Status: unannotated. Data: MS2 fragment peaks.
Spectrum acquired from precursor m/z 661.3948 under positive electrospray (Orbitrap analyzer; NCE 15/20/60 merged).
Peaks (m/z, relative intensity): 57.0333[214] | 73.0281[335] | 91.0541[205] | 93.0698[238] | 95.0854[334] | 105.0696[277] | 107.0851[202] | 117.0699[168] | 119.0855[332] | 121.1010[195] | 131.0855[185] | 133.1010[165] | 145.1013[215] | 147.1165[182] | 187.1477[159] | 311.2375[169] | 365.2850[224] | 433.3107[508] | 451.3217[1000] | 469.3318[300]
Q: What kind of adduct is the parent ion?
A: [M+H]+
Q: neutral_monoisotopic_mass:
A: 660.3873
Q: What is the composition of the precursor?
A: C37H57O10+
Q: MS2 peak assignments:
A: 469.3318 C30H45O4+, 451.3217 C30H43O3+, 433.3107 C30H41O2+, 119.0855 C9H11+, 105.0696 C8H9+, 95.0854 C7H11+, 93.0698 C7H9+, 73.0281 C3H5O2+
Q: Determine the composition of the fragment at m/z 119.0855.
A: C9H11+
Q: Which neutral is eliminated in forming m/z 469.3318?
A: C7H12O6
Q: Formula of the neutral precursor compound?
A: C37H56O10
Q: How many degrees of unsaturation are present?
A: 10
Q: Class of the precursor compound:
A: Steroids and steroid derivatives / Cycloartanols and derivatives
Q: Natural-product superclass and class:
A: Terpenoids / Triterpenoids / Cycloartane triterpenoids
Q: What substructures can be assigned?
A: ester; alcohol; glycoside; epoxide; steroid-type tetracycle
Q: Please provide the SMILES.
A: CC(=O)OC1CC23CC24CCC(OC2OCC(O)C(O)C2O)C(C)(C)C4CCC3C2(C)CC3OC4(CC(C)C3C12C)OCC1(C)OC14
